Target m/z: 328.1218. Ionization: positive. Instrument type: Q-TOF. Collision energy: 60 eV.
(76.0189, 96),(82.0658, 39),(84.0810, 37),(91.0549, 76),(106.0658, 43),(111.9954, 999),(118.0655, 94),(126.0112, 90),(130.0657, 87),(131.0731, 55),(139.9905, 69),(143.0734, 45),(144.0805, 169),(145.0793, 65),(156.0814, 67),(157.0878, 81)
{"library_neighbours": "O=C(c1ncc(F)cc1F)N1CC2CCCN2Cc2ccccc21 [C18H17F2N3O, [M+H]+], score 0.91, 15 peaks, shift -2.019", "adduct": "[M+H]+", "candidate_formulas": "C15H21NO5S (+1.5 ppm), C18H18ClN3O (+2.1 ppm), C17H18N3O2P (+2.6 ppm), C11H15ClFN9 (+6.8 ppm), C13H20F3NO3S (+8.9 ppm); 48 CHNOPSFCl formulas within 10 ppm", "formula": "C18H18ClN3O", "smiles": "O=C(c1ccc(Cl)cn1)N1CC2CCCN2Cc2ccccc21"}
